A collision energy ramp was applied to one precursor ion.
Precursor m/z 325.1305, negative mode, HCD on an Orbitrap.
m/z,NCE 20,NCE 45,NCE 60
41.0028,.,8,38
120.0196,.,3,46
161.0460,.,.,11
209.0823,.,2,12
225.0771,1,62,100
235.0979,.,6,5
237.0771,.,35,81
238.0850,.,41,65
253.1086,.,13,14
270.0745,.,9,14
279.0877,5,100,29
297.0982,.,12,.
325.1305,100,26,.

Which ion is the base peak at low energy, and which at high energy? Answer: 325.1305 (C17H17N4O3-) and 225.0771 (C12H9N4O-), respectively.
Adduct	[M-H]-
Fragments	297.0982 C15H13N4O3-, 279.0877 C15H11N4O2-, 253.1086 C14H13N4O-, 237.0771 C13H9N4O-, 225.0771 C12H9N4O-, 209.0823 C12H9N4-, 161.0460 C7H5N4O-, 41.0028 C2HO-
Formula	C17H18N4O3
Smiles	CCOC(=O)CCc1c(C)nc2nc(-c3ccccc3)[nH]n2c1=O
